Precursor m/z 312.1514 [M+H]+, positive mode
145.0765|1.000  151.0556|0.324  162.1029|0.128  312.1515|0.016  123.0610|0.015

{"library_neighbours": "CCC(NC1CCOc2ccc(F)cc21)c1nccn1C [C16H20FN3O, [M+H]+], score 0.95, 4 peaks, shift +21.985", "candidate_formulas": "C15H19F2N3O2 (-1.3 ppm), C18H18FN3O (+2.4 ppm), C12H20F3N3O3 (-5.0 ppm); 28 CHNOPSFCl formulas within 10 ppm", "formula": "C18H18FN3O", "fragments": "162.1029 C9H12N3+, 151.0556 C9H8FO+, 145.0765 C9H9N2+", "smiles": "c1ccc2nc(C(C)NC3CCOc4ccc(F)cc43)cn2c1", "instrument": "Bruker timsTOF Pro 2", "collision_energy": "20 eV", "ccs": "165.5"}
